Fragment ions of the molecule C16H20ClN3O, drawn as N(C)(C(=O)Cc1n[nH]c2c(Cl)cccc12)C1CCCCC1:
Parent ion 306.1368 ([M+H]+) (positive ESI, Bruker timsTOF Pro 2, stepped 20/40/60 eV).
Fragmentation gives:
m/z = 138.0115, rel = 10; m/z = 165.0223, rel = 100; m/z = 193.0171, rel = 29; m/z = 224.0590, rel = 73; m/z = 306.1370, rel = 38
